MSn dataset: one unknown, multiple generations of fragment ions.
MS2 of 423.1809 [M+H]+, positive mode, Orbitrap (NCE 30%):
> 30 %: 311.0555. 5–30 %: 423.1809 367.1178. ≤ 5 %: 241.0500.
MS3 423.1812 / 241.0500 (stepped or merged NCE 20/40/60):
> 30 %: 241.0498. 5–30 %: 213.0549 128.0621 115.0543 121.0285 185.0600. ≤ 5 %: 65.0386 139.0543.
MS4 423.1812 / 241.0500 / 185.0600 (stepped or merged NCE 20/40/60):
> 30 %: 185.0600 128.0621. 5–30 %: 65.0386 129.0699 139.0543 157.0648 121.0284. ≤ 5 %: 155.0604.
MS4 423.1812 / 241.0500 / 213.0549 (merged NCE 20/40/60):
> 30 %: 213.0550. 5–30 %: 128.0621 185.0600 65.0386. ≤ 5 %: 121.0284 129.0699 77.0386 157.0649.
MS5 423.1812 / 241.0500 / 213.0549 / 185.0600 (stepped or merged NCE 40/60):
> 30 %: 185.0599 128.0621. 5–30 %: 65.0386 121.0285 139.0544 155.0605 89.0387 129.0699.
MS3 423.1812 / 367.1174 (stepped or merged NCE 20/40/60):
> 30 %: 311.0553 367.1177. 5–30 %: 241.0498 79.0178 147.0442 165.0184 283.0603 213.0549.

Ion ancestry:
C25H27O6+, minus C11H18O2 gives C14H9O4+, minus C2O2 gives C12H9O2+
C25H27O6+, minus C11H18O2 gives C14H9O4+, minus CO gives C13H9O3+, minus CO gives C12H9O2+
C25H27O6+, minus C4H8 gives C21H19O6+
1. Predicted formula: C25H26O6
2. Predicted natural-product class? Shikimates and Phenylpropanoids; Flavonoids
3. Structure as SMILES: c1(O)cc(O)c2c(=O)c(CC=C(C)C)c(-c3ccc(O)cc3O)oc2c1CC=C(C)C
4. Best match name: Mulberrin
5. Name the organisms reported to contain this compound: Morus alba, Artocarpus heterophyllus, Morus mongolica, Morus indica and others
